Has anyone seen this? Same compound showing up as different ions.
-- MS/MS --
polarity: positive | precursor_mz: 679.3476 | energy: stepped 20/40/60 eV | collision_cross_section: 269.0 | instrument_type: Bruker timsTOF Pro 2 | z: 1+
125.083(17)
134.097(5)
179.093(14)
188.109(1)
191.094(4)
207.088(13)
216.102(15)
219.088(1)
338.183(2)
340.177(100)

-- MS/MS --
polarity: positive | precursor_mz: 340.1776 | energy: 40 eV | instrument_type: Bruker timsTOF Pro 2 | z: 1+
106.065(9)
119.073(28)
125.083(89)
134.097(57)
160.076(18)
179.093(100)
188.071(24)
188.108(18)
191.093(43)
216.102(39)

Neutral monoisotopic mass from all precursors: 339.1702 from 679.3476 as [2M+H]+; 339.1703 from 340.1776 as [M+H]+.
formula	C18H21N5O2
fragments	from the [2M+H]+ precursor, 340.177 C18H22N5O2+; 216.102 C13H14NO2+; 207.088 C9H11N4O2+; 179.093 C8H11N4O+; 125.083 C5H9N4+
smiles	CCc1ccccc1N1CC(C(=O)N2CCCn3ncnc32)CC1=O
